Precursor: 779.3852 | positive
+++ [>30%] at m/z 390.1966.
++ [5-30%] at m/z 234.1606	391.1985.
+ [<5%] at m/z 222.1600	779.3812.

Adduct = [2M+H]+
Formula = C19H27N5O2S
Smiles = CCc1ncc(C(=O)NCC2CC(=O)N(C(C)(C)C)C2c2cnn(C)c2)s1
Instrument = Bruker timsTOF Pro 2
Collision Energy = 20 eV
Ccs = 285.6
